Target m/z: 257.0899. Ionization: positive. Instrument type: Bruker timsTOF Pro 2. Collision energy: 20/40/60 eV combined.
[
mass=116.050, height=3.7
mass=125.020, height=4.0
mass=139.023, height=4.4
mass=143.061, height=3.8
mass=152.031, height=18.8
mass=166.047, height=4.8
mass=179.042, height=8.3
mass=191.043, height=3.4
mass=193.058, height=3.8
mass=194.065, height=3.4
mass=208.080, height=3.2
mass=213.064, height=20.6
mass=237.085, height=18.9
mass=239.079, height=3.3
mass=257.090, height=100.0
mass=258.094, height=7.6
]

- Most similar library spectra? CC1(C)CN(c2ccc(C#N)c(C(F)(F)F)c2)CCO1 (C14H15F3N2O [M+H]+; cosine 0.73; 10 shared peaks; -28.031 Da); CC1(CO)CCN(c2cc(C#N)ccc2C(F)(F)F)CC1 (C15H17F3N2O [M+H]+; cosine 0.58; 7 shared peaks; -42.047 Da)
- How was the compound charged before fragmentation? [M+H]+
- Neutral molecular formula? C12H11F3N2O
- Predicted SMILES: N#Cc1ccc(N2CCOCC2)cc1C(F)(F)F
- Common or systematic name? 4-(morpholin-4-yl)-2-(trifluoromethyl)benzonitrile
